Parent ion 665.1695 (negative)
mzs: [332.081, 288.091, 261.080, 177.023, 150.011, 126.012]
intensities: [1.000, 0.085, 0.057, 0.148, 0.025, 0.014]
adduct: [2M-H]-
formula: C16H16ClN3O3
precursor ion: C32H31Cl2N6O6-
fragments: 332.081 C16H15ClN3O3-; 288.091 C15H15ClN3O-; 177.023 C9H6ClN2-
groups: carboxylic acid, amide, benzene ring, pyrazole, aryl chloride
smiles: O=C(NC(C)(C(=O)O)C1CC1)c1cnn(-c2cccc(Cl)c2)c1
instrument: Bruker timsTOF Pro 2
collision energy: 20/40/60 eV combined
ccs: 256.1
